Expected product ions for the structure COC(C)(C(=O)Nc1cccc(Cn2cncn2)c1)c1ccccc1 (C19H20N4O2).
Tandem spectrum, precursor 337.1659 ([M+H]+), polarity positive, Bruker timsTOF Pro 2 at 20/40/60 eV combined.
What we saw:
236.108 100 C16H14NO+
221.084 33 C13H9N4+
193.090 30 C14H11N+
220.076 19 C15H10NO+
194.096 17 C14H12N+
208.113 17 C15H14N+
305.140 14 C18H17N4O+
218.097 12 C16H12N+
